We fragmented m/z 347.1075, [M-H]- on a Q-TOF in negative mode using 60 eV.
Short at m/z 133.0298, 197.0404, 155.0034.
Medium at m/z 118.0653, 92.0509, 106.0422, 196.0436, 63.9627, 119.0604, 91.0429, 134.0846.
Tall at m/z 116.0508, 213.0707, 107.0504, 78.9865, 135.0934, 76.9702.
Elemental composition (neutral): C17H20N2O4S
Structure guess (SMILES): CC(NC(=O)Cc1cccc(O)c1)c1ccccc1NS(C)(=O)=O
